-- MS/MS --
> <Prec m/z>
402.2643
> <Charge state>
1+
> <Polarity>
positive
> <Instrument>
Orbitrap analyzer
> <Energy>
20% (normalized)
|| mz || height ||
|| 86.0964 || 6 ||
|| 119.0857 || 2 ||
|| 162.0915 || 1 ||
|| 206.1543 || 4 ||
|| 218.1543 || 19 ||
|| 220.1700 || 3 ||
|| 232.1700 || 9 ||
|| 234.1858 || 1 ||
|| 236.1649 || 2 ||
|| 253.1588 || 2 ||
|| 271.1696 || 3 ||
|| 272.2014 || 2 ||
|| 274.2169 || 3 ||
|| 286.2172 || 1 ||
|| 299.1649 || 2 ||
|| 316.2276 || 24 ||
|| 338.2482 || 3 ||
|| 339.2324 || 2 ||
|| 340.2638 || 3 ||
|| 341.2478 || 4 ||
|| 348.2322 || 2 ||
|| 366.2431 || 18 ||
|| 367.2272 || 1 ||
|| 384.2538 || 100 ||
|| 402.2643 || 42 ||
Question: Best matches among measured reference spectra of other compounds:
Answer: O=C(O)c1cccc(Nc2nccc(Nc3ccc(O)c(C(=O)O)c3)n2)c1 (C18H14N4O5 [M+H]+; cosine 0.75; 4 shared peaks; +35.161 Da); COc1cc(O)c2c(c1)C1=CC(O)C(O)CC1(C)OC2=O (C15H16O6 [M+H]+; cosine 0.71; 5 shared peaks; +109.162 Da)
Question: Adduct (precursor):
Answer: [M+H]+
Question: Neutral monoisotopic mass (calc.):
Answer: 401.2566
Question: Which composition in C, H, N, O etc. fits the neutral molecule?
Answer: C24H35NO4
Question: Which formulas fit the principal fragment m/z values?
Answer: 384.2538 C24H34NO3+, 366.2431 C24H32NO2+, 341.2478 C23H33O2+, 316.2276 C20H30NO2+, 86.0964 C5H12N+
Question: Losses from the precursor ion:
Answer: H2O (water) to 384.2538; H4O2 (two waters) to 366.2431
Question: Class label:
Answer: Isoindoles and derivatives / Isoindolines
Question: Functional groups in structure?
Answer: lactone; lactam; alcohol
Question: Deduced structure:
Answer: C(C)(C)CC1NC(=O)C23OC(=O)C=CCC(O)CCC(C)=CC2C=C(C)C(C)C13
